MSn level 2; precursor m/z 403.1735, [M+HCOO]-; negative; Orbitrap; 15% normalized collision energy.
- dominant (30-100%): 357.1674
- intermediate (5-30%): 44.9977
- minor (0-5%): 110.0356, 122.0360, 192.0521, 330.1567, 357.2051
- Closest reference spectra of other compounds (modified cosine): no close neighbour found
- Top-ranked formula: C17H22N6O3
- Structure, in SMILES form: O=C(Cn1ncn2nccc2c1=O)NC1CC(=O)N(C2CCCCC2)C1
